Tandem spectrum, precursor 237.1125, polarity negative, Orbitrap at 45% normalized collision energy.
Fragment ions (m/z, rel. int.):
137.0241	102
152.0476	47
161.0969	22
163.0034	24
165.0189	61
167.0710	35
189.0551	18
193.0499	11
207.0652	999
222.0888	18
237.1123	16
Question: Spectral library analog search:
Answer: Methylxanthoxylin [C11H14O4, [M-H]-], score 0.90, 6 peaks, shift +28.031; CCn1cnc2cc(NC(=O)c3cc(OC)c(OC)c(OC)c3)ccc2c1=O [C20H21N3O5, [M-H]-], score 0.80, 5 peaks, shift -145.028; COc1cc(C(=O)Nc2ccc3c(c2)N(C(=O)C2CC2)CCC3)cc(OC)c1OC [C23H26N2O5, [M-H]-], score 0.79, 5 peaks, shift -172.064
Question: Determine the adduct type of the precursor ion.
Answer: [M-H]-
Question: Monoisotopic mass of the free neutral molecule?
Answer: 238.1205
Question: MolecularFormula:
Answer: C13H18O4
Question: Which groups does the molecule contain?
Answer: ketone; phenol; methoxy; benzene ring
Question: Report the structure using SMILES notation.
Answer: CCCC(=O)c1c(OC)cc(O)c(CC)c1O
Question: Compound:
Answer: Deoxyphomalone
